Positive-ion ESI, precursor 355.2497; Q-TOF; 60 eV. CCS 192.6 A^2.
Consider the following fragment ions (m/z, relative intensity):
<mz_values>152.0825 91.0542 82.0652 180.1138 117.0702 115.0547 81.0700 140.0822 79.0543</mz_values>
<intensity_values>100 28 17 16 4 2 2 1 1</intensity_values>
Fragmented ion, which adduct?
[M+H]+
Formula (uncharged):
C21H30N4O
What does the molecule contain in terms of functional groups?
secondary amine, benzene ring
Structure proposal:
C1CC(NCCCn2nc3n(c2=O)CCCC3)CCC1c1ccccc1
Proper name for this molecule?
2-{3-[(4-phenylcyclohexyl)amino]propyl}-2H,3H,5H,6H,7H,8H-[1,2,4]triazolo[4,3-a]pyridin-3-one
